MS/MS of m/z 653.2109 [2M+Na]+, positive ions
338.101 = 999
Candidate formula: C17H17NO5
Instrument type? Bruker timsTOF Pro 2
CE: stepped 20/40/60 eV
CCS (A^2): 243.2
